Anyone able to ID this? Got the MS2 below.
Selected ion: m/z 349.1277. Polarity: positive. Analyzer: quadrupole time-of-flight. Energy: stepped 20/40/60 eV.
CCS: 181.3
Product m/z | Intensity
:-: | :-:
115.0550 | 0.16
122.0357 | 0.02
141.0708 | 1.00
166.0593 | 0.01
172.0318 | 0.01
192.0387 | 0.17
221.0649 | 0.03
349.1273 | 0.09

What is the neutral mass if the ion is [M+H]+? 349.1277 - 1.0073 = 348.1204 Da.
Q: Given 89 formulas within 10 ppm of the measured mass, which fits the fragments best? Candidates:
C12H13FN10O2 -0.8 ppm, 100%
C14H16F4N4O2 -1.5 ppm, 100%
C17H15F3N4O +1.8 ppm, 100%
C13H17N8O2P -2.3 ppm, 100%
C15H12N10O +2.5 ppm, 100%
Spectrum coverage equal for C17H15F3N4O and C15H12N10O. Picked C17H15F3N4O, +1.8 ppm, RDBE 11.
Peak-by-peak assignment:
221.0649 C7H8F3N4O+, loss of C10H8
192.0387 C6H5F3N3O+, loss of C11H11N
Product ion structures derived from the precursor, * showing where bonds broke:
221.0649 *CNC(=O)Nc1cnn(CC(F)(F)F)c1
192.0387 *C(=O)Nc1cnn(CC(F)(F)F)c1
Output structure O=C(NCc1ccc2ccccc2c1)Nc1cnn(CC(F)(F)F)c1, formula C17H15F3N4O.
